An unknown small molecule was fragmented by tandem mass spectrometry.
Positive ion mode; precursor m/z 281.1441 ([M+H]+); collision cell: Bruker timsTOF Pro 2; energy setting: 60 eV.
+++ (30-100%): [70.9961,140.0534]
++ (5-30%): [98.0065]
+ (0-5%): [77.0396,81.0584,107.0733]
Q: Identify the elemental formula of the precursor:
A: C13H21N4OS+
Q: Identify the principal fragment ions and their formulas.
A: 140.0534 C7H10NS+; 98.0065 C4H4NS+
Q: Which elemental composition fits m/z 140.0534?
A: C7H10NS+
Q: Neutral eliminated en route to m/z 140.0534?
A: C6H11N3O
Q: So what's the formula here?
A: C13H20N4OS
Q: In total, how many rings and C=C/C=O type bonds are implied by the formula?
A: 6
Q: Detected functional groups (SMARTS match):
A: thiazole
Q: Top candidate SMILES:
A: CC(C)Cc1nnc(NCc2csc(C(C)C)n2)o1
